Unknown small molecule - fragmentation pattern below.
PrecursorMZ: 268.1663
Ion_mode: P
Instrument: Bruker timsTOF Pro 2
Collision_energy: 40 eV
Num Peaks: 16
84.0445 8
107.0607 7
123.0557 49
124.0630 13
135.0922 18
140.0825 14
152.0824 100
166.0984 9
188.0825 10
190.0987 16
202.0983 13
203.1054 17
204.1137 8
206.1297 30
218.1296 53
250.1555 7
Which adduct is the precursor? [M+H]+. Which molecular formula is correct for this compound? C13H21N3O3. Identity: 1-(4-methoxy-6-methylpyrimidin-2-yl)-4-(methoxymethyl)piperidin-4-ol. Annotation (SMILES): COCC1(O)CCN(c2nc(C)cc(OC)n2)CC1.
